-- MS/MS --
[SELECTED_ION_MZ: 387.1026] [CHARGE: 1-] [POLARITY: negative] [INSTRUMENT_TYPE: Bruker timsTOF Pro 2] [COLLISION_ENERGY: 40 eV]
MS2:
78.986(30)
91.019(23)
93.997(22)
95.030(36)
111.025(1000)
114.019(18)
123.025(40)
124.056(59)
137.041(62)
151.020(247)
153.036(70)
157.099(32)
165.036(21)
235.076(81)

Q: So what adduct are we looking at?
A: [M-H]-
Q: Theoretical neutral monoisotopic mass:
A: 388.1104
Q: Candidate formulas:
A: C15H23ClF2O7 (-0.4 ppm), C16H21FN2O6S (-1.4 ppm), C11H25ClN6O3S2 (-5.0 ppm), C10H22F5N4O2PS (-5.8 ppm); 163 CHNOPSFCl formulas within 10 ppm
Q: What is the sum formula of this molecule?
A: C16H21FN2O6S
Q: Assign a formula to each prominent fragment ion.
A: 235.076 C8H15N2O4S-, 153.036 C8H6FO2-, 151.020 C8H4FO2-, 137.041 C8H6FO-, 111.025 C6H4FO-
Q: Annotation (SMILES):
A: CS(=O)(=O)N1CCC(N(CC(=O)O)C(=O)COc2ccc(F)cc2)CC1
